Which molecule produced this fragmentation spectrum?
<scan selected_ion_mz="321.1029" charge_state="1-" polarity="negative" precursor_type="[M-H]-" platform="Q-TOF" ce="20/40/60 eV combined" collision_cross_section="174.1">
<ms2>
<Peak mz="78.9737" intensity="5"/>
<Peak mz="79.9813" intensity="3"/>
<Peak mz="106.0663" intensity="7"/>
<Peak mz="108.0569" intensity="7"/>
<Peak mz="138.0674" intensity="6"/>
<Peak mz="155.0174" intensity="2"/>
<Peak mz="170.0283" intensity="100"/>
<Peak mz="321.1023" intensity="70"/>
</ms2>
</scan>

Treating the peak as [M-H]- leaves a neutral of 321.1029 + 1.0073 = 322.1102 Da.
Of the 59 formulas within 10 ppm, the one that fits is C14H18N4O3S (+0.7 ppm, RDBE 8).
Annotated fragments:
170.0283 C7H8NO2S-, loss of C7H9N3O
138.0674 C6H8N3O-, loss of C8H9NO2S
108.0569 C5H6N3-, loss of C9H11NO3S
79.9813 H2NO2S-, loss of C14H15N3O
78.9737 HNO2S-, loss of C14H16N3O
Fragment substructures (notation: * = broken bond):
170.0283 *NS(=O)(=O)c1ccccc1C
138.0674 *C1CCOC1c1ncn[nH]1
79.9813 *NS(*)(=O)=O
78.9737 *NS(*)(=O)=O
Correct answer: Cc1ccccc1S(=O)(=O)NCC1CCOC1c1ncn[nH]1 with formula C14H18N4O3S
